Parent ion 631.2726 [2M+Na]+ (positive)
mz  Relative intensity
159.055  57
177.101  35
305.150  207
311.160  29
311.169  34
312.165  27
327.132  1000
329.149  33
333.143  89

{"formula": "C16H20N2O4", "fragments": "327.132 C16H20N2NaO4+, 177.101 C10H13N2O+, 159.055 C9H7N2O+", "smiles": "CC1OCCOC1C(=O)N1CCN(c2ccccc2)C(=O)C1", "instrument": "Bruker timsTOF Pro 2", "collision_energy": "stepped 20/40/60 eV", "ccs": "232.2"}
